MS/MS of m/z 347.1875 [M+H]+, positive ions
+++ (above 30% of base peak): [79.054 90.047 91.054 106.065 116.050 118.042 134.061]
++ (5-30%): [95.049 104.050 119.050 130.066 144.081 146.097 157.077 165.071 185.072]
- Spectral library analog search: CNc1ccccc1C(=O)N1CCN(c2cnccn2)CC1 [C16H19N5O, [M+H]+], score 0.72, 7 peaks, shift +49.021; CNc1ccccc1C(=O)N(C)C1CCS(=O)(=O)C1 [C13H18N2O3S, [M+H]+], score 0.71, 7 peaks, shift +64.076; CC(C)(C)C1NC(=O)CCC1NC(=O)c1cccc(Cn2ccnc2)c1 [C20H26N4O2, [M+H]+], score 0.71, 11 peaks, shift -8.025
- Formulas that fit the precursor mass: C9H25F2N8O2P (-1.1 ppm), C21H22N4O (+2.5 ppm), C11H20F2N10O (+3.6 ppm); 23 CHNOPSFCl formulas within 5 ppm
- Determine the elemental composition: C21H22N4O
- List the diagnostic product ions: 91.054 = benzyl/tropylium
- Structure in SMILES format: CC(C)c1ccc(C=NNC(=O)c2cccc(Cn3cccn3)c2)cc1
- MS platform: Orbitrap ID-X
- CE: NCE 60
